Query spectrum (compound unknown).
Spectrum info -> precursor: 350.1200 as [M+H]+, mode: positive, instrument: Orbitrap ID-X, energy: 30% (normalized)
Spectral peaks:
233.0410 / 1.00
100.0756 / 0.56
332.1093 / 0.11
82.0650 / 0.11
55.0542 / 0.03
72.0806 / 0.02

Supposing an [M+H]+ ion, M works out to 350.1200 - 1.0073 = 349.1127 Da.
Accurate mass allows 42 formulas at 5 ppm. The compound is C18H17F2NO4 (+0.5 ppm, 10 rings plus double bonds).
Going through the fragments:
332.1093 C18H16F2NO3+, loss of water (H2O)
233.0410 C13H7F2O2+, loss of C5H11NO2
100.0756 C5H10NO+, loss of C13H8F2O3
82.0650 C5H8N+, loss of C13H10F2O4
Record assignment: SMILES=O=C(c1cc(F)c(Oc2ccccc2)c(F)c1)N1CC(O)CC1CO; formula=C18H17F2NO4
